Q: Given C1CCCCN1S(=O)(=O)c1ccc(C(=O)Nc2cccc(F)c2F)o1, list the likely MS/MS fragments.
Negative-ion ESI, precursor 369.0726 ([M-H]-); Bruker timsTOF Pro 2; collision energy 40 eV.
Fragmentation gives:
150.093 100
200.016 24 C11H3FNO2-
148.044 23 C5H10NO2S-
136.020 12 C7H3FNO-
212.039 10
148.076 9
154.011 7 C7H2F2NO-
128.031 7 C6H4F2N-
172.020 5 C10H3FNO-
108.045 5
82.031 5
65.004 3 C4HO-
140.018 2 C6H6NOS-
121.065 2
Collision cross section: 181.1
